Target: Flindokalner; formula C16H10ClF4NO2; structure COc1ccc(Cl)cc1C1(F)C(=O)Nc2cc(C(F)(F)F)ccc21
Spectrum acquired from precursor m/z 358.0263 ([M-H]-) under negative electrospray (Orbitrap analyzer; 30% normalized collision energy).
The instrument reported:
# M/Z	RA
41.9981	61
274.0476	5
290.0174	7
298.0063	3
302.0419	11
310.0240	8
318.0123	8
322.0074	7
322.9951	30
338.0186	100
358.0246	90
